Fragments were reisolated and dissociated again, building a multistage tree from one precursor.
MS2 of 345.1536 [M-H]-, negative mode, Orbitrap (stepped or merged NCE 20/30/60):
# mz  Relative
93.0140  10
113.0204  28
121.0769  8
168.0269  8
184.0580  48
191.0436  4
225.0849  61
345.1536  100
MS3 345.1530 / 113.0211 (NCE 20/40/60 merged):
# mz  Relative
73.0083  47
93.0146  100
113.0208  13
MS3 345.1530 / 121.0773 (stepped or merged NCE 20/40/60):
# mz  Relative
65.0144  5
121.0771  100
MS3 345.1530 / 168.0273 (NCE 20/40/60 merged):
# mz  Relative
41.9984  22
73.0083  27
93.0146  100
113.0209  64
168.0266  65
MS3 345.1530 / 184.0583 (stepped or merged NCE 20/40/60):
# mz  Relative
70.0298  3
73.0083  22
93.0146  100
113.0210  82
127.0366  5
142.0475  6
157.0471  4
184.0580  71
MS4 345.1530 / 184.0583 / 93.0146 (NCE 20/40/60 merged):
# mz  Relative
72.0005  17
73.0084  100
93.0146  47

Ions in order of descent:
C18H19F2N4O-, minus C12H16N4O gives C6H3F2-
C18H19F2N4O-, minus C11H10F2N2O gives C7H9N2-
C18H19F2N4O-, minus C10H15N3 gives C8H4F2NO-
C18H19F2N4O-, minus C9H11N3 gives C9H8F2NO-, minus C3H6FNO gives C6H2F-
Formula: C18H20F2N4O. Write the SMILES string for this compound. O=C(CN1CCn2nc(C3CC3)cc2C1)NCc1cc(F)cc(F)c1.
